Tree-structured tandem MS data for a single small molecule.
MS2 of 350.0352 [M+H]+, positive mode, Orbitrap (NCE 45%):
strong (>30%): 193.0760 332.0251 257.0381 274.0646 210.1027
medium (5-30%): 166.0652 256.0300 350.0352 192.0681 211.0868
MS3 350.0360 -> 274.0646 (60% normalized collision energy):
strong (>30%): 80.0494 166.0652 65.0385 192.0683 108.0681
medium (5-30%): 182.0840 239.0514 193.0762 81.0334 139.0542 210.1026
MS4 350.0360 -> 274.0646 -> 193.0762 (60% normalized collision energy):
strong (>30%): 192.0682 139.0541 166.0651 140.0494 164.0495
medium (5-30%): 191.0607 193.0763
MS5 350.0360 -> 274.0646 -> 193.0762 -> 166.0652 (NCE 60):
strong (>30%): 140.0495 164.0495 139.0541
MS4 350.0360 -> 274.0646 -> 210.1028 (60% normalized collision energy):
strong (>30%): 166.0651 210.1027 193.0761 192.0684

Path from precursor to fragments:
C15H13ClN3O3S+ -(C2HClO)-> C13H12N3O2S+ -(H3NO2S)-> C13H9N2+ -(CHN)-> C12H8N+
C15H13ClN3O3S+ -(C2HClO)-> C13H12N3O2S+ -(O2S)-> C13H12N3+
Predicted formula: C15H12ClN3O3S. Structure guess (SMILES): O=C(CCl)Nc1cccc(NC2=NS(=O)(=O)c3ccccc32)c1.
